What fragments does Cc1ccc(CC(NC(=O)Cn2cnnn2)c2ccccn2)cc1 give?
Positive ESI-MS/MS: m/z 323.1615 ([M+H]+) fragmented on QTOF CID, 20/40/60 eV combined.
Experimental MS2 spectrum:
strong (>30%): 180.082 181.089 196.113
medium (5-30%): 78.034 105.070 194.097
weak (<5%): 119.061 167.074
CCS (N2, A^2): 171.5
